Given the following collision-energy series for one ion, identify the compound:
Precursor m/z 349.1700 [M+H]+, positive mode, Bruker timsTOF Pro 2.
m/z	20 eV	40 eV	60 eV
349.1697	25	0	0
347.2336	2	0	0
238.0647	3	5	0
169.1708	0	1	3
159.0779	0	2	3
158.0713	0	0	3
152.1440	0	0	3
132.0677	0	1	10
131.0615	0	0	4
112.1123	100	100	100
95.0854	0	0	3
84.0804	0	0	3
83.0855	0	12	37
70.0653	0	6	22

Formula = C17H24N4O2S
Smiles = c1(NC2CCNCCC2C)cnn(-c2ccccc2S(C)(=O)=O)c1
Name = N-[1-(2-methanesulfonylphenyl)-1H-pyrazol-4-yl]-5-methylazepan-4-amine
